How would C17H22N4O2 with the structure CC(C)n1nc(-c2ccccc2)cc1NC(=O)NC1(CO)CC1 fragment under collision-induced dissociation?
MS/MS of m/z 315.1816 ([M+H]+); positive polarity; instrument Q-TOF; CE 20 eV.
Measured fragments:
minor (0-5%): 88.077 [C4H10NO+]
intermediate (5-30%): 273.136 [C14H17N4O2+]; 255.125 [C14H15N4O+]; 202.135 [C12H16N3+]; 186.067 [C10H8N3O+]; 160.088 [C9H10N3+]
dominant (30-100%): 315.183 [C17H23N4O2+]; 228.114 [C13H14N3O+]
